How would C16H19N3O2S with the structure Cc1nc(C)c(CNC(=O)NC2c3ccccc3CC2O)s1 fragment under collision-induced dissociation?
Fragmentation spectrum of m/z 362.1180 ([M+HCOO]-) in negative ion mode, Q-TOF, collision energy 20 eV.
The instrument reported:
298.102 999
316.113 738
130.066 265
167.029 228
126.002 146
148.076 123
288.117 23
112.022 22
